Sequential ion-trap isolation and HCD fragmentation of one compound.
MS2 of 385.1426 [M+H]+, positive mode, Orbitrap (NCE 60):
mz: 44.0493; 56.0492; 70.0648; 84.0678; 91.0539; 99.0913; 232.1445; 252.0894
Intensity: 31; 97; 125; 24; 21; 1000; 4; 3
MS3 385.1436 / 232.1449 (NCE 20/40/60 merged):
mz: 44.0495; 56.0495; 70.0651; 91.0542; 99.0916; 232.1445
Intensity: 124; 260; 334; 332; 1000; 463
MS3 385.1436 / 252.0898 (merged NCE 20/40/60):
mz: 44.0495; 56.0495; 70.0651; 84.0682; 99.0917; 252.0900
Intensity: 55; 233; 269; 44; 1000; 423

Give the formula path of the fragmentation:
C20H22ClN4O2+, minus C7H4ClNO gives C13H18N3O+
C20H22ClN4O2+, minus C8H7NO gives C12H15ClN3O+
Formula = C20H21ClN4O2
Name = N-benzyl-4-[(5-chloro-1,3-benzoxazol-2-yl)methyl]piperazine-1-carboxamide
Smiles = O=C(NCc1ccccc1)N1CCN(Cc2nc3cc(Cl)ccc3o2)CC1
